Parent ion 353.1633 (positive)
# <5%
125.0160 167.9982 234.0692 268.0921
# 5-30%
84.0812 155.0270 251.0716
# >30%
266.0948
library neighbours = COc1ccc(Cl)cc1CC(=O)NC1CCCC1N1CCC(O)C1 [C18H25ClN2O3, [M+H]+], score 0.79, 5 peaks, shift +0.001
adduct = [M+H]+
neutral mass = 352.1554
formula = C18H25ClN2O3
precursor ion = C18H26ClN2O3+
neutral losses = C4H9NO (morpholine) to 266.0948
diagnostic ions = 125.0160 = chlorobenzyl
name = 2-(5-chloro-2-methoxyphenyl)-1-{2-[(morpholin-4-yl)methyl]pyrrolidin-1-yl}ethan-1-one
smiles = COc1ccc(Cl)cc1CC(=O)N1CCCC1CN1CCOCC1
instrument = Bruker timsTOF Pro 2
collision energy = 40 eV
ccs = 179.7
